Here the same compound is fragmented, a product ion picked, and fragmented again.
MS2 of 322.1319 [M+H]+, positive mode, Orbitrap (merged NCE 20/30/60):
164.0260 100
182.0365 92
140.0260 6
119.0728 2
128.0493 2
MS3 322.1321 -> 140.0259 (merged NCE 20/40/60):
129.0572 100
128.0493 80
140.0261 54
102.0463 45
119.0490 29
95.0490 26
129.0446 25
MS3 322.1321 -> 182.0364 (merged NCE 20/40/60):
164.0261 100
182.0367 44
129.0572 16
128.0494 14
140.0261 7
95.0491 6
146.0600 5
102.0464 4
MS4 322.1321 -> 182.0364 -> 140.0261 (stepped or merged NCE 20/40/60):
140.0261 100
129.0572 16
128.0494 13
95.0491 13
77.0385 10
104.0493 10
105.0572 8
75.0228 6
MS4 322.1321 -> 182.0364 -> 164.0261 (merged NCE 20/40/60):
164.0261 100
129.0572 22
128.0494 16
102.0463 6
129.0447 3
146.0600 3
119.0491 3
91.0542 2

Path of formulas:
C16H21ClN3O2+ -(C9H14N2O2)-> C7H7ClN+
C16H21ClN3O2+ -(C7H12N2O)-> C9H9ClNO+ -(C2H2O)-> C7H7ClN+
C16H21ClN3O2+ -(C7H12N2O)-> C9H9ClNO+ -(H2O)-> C9H7ClN+
Write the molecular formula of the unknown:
C16H20ClN3O2
Predicted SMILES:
CCNc1ccc(Cl)cc1C(=O)N1CCN(C2CC2)C(=O)C1
